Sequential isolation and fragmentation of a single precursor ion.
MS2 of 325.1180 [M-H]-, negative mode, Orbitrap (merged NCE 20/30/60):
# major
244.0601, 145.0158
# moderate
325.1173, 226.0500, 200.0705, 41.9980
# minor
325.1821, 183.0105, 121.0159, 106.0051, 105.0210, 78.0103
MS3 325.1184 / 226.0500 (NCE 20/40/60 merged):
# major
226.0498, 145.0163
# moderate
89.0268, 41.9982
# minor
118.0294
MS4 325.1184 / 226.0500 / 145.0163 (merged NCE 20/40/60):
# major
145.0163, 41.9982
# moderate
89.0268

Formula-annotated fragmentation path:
C18H17N2O4-, minus C5H9NO gives C13H8NO3-, minus C5H5O gives C8H3NO2-
MolecularFormula: C18H18N2O4
What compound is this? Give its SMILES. CC(C)CNC(=O)c1ccc2c(c1)C(=O)N(Cc1ccco1)C2=O
